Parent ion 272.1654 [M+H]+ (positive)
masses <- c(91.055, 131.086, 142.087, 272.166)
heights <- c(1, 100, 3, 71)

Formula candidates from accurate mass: C17H21NO2 (+3.3 ppm), C12H22ClN5 (+6.5 ppm), C14H25NO2S (-9.1 ppm); 13 CHNOPSFCl formulas within 10 ppm. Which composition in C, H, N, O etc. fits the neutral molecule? C17H21NO2. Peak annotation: 131.086 C10H11+. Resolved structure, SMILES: O=C(O)C1CC2CCC1N2Cc1ccc2c(c1)CCC2. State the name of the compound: 7-[(2,3-dihydro-1H-inden-5-yl)methyl]-7-azabicyclo[2.2.1]heptane-2-carboxylic acid. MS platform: Bruker timsTOF Pro 2. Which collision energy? 20 eV. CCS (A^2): 165.8.
